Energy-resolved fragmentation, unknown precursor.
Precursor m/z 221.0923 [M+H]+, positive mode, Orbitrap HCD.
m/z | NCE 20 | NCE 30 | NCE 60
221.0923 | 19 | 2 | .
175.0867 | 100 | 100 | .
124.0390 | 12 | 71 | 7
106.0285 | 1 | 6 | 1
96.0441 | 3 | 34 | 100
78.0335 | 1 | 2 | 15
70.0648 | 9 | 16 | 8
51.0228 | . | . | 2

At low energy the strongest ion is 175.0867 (C10H11N2O+), but at high energy 96.0441 (C5H6NO+) outgrows it.
Main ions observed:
175.0867 C10H11N2O+; 124.0390 C6H6NO2+; 96.0441 C5H6NO+; 78.0335 C5H4N+; 70.0648 C4H8N+
Give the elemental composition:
C11H12N2O3
Structural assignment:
O=C(O)C1CCCN1C(=O)c1ccccn1
